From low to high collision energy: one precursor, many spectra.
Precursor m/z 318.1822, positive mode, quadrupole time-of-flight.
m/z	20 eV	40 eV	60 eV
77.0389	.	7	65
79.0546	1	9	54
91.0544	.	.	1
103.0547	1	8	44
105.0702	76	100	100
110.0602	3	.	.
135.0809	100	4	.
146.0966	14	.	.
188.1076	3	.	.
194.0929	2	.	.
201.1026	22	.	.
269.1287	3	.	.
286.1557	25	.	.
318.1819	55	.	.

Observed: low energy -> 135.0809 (C9H11O+) base peak; high energy -> 105.0702 (C8H9+) base peak.
What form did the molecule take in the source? [M+H]+. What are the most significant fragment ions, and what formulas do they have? 286.1557 C16H20N3O2+, 146.0966 C10H12N+, 135.0809 C9H11O+, 105.0702 C8H9+, 103.0547 C8H7+, 79.0546 C6H7+, 77.0389 C6H5+. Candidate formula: C17H23N3O3. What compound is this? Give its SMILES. COCc1cccc(CNC2COCC2Oc2cnn(C)c2)c1.
